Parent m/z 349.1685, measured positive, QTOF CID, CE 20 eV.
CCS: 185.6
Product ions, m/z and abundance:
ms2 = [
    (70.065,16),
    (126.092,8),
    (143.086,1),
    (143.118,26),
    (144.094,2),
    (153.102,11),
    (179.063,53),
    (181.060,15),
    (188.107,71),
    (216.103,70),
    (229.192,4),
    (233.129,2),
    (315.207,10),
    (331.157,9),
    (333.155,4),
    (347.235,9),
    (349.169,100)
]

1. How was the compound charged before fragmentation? [M+H]+
2. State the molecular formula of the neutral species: C19H25ClN2O2
3. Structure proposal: CC1CC(C(=O)NCC2CCN(C)C(=O)C2)(c2cccc(Cl)c2)C1
